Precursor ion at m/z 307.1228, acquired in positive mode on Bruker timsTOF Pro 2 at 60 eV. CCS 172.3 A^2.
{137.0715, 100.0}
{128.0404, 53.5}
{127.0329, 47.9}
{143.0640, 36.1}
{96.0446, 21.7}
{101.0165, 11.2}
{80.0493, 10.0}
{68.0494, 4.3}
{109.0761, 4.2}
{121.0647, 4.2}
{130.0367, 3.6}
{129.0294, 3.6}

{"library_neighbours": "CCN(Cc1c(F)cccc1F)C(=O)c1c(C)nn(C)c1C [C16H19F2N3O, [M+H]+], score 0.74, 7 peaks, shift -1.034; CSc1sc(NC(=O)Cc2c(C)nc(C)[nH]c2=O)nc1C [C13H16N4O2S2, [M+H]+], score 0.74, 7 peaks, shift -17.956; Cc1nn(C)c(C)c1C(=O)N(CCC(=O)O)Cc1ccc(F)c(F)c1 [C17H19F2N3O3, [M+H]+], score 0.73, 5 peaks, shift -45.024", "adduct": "[M+H]+", "candidate_formulas": "C14H18N4O2S (+1.6 ppm), C13H20ClFN2O3 (+2.9 ppm), C14H15FN4O3 (+8.8 ppm); 42 CHNOPSFCl formulas within 10 ppm", "formula": "C14H18N4O2S", "rdbe": "8", "smiles": "CC(C)c1csc(NC(=O)Cc2c(C)nc(C)[nH]c2=O)n1"}
